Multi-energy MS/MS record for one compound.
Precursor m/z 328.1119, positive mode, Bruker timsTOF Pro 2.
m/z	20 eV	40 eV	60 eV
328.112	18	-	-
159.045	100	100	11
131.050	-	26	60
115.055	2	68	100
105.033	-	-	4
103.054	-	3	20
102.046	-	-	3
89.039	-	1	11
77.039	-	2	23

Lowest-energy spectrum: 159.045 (C10H7O2+) on top. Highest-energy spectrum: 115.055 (C9H7+) on top.
1. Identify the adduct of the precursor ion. [M+H]+
2. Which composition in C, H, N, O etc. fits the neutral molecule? C17H17N3O2S
3. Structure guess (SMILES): O=C(C1=Cc2ccccc2OC1)N1CCN(c2nccs2)CC1
